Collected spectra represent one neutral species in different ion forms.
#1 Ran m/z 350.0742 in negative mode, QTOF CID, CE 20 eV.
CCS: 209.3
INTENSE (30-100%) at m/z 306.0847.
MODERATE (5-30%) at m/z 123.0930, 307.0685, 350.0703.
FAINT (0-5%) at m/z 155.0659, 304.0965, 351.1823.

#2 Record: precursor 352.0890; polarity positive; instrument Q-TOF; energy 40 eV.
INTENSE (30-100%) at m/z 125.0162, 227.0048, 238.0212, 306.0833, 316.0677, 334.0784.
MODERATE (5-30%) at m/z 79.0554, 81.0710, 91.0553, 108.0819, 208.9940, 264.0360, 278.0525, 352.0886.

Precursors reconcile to 351.0815 from 350.0742 as [M-H]-, 351.0817 from 352.0890 as [M+H]+.
Formula	C16H18ClN3O2S
Fragments	from the [M-H]- precursor, 306.0847 C15H17ClN3S-
Smiles	CC1CC(C(=O)O)CN(c2nnc(Cc3ccc(Cl)cc3)s2)C1
Name	1-{5-[(4-chlorophenyl)methyl]-1,3,4-thiadiazol-2-yl}-5-methylpiperidine-3-carboxylic acid
